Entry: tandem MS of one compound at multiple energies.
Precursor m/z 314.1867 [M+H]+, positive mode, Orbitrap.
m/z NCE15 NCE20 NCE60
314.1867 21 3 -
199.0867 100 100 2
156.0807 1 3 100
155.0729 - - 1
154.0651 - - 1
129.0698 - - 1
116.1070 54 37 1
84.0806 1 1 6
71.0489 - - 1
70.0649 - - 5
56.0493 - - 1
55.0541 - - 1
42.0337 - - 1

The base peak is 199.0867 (C12H11N2O+) when the collision energy is low and 156.0807 (C11H10N+) when it is high.
fragments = 199.0867 C12H11N2O+; 156.0807 C11H10N+; 116.1070 C6H14NO+
formula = C18H23N3O2
smiles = COC1CCN(C(=O)NCCc2cccc3cccnc23)CC1
